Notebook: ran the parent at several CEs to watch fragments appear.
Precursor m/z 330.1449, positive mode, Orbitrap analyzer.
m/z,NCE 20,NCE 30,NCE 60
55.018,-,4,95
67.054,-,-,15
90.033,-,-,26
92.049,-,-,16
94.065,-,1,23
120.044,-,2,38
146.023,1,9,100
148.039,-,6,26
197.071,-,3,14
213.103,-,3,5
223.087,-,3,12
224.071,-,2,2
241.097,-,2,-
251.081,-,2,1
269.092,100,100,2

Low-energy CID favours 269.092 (C15H13N2O3+), whereas high-energy CID favours 146.023 (C8H4NO2+).
How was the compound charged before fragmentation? [M+H]+. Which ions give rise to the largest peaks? 269.092 C15H13N2O3+; 223.087 C14H11N2O+; 197.071 C12H9N2O+; 148.039 C8H6NO2+; 146.023 C8H4NO2+; 120.044 C7H6NO+; 94.065 C6H8N+; 92.049 C6H6N+. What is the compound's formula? C17H19N3O4. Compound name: N-{2-[methoxy(methyl)carbamoyl]phenyl}-4,5,6,7-tetrahydro-1,2-benzoxazole-3-carboxamide. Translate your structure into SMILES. CON(C)C(=O)c1ccccc1NC(=O)c1noc2c1CCCC2.
